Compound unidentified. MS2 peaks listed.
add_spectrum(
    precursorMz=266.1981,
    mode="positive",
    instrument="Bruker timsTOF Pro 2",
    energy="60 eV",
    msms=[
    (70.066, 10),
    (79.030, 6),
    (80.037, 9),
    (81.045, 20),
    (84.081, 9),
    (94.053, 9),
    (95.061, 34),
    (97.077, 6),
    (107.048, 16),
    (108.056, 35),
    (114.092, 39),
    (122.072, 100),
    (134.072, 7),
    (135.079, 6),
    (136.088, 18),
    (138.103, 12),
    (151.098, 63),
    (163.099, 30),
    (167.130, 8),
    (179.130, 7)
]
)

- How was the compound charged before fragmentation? [M+H]+
- Monoisotopic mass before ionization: 265.1903
- What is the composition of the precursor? C13H24N5O+
- Major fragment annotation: 163.099 C8H11N4+, 151.098 C7H11N4+, 136.088 C7H10N3+, 122.072 C6H8N3+, 114.092 C6H12NO+, 108.056 C5H6N3+, 95.061 C5H7N2+, 81.045 C4H5N2+
- Interpret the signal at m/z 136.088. C7H10N3+
- The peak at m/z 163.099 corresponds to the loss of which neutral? C5H13NO
- From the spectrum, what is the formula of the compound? C13H23N5O
- Calculate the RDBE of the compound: 5
- Can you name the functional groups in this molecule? tertiary amine; aniline nitrogen; morpholine; pyrimidine
- Proper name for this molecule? N2,N2,N4-trimethyl-N4-[2-(morpholin-4-yl)ethyl]pyrimidine-2,4-diamine
- Translate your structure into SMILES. CN(C)c1nccc(N(C)CCN2CCOCC2)n1
